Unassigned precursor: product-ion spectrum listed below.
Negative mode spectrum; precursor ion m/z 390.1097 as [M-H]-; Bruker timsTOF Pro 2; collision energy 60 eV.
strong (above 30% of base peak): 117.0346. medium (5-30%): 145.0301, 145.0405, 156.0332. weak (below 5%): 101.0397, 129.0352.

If [M-H]- is correct, the neutral compound is 390.1097 + 1.0073 = 391.1170 Da.
Of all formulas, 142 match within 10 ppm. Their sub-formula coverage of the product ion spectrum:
C21H17N3O5 +0.4 ppm, 100%
C12H19F2N9S2 -0.8 ppm, 100%
C14H17N9O3S -1.4 ppm, 100%
C11H15F2N9O5 +1.4 ppm, 100%
Tie-break: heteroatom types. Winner C21H17N3O5 (+0.4 ppm, RDBE 15); runner-up C12H19F2N9S2 needs more element kinds.
Peak-by-peak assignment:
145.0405 C8H5N2O-, loss of C13H11NO4
145.0301 C9H5O2-, loss of C12H11N3O3
129.0352 C9H5O-, loss of C12H11N3O4
117.0346 C8H5O-, loss of C13H11N3O4
101.0397 C8H5-, loss of C13H11N3O5
Which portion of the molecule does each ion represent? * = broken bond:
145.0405 *c1ccc(-c2nonc2*)cc1
145.0301 *c1cc2ccccc2oc1=O
These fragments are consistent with 2-oxo-N-{4-[4-(propan-2-yloxy)phenyl]-1,2,5-oxadiazol-3-yl}-2H-chromene-3-carboxamide, C21H17N3O5 (CC(C)Oc1ccc(-c2nonc2NC(=O)c2cc3ccccc3oc2=O)cc1).
